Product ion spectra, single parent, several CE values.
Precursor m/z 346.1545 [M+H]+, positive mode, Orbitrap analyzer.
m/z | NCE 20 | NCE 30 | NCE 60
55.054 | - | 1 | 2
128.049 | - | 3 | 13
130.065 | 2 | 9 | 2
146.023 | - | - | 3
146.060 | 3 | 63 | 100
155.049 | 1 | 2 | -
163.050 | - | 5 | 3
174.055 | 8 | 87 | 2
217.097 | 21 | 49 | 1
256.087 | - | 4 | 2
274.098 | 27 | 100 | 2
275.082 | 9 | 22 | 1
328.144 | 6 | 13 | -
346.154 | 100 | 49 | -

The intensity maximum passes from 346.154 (C21H20N3O2+) at low energy to 146.060 (C9H8NO+) at high energy.
Which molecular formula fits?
C21H19N3O2
Top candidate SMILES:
CCC1COC(c2ccccc2NC(=O)c2ccc3ccccc3n2)=N1
